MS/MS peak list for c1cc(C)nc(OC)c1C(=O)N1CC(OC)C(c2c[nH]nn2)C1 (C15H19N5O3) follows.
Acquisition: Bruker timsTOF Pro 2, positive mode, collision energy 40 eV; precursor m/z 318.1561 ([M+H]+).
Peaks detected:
STRONG (over 30%): 150.0554 [C8H8NO2+]
MEDIUM (5 to 30%): 92.0502 [C6H6N+]	120.0450 [C7H6NO+]	136.0393 [C7H6NO2+]
WEAK (up to 5%): 94.0650 [C6H8N+]	122.0607 [C7H8NO+]
